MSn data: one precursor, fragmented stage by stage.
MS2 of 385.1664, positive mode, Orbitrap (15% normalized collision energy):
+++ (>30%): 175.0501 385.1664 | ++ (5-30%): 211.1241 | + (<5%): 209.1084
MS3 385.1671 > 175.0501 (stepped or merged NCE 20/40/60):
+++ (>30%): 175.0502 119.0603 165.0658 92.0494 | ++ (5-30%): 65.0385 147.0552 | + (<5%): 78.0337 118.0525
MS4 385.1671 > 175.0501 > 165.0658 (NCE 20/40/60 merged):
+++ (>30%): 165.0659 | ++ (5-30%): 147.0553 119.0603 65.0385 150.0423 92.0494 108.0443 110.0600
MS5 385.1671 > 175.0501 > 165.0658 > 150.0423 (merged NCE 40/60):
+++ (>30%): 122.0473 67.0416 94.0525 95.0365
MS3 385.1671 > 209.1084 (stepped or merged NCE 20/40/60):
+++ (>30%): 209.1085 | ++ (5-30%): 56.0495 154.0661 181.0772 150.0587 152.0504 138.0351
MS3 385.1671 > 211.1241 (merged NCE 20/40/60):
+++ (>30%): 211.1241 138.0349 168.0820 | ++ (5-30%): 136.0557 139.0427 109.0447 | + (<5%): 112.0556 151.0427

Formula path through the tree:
C20H22FN4O3+ -(C11H15FN2O)-> C9H7N2O2+
C20H22FN4O3+ -(C9H8N2O2)-> C11H14FN2O+
C20H22FN4O3+ -(C9H6N2O2)-> C11H16FN2O+
Give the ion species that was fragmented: [M+H]+. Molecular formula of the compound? C20H21FN4O3. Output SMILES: COc1cc(F)ccc1N1CCN(C(=O)c2ccc3[nH]c(=O)n(C)c3c2)CC1.
